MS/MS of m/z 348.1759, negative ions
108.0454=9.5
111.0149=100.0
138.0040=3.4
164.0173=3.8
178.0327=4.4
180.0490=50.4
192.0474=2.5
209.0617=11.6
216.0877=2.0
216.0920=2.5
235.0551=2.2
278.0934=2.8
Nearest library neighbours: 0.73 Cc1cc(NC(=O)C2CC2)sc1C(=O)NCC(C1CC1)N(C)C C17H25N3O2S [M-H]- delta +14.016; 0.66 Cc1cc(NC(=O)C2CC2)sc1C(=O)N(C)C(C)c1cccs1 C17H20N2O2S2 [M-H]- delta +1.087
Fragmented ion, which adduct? [M-H]-
What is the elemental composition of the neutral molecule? C18H27N3O2S
Structural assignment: c1c(NC(=O)C2CC2)sc(C(=O)NCCN(C(C)C)C2CC2)c1C
MS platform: Bruker timsTOF Pro 2
CE: 60 eV
Collision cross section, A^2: 195.3
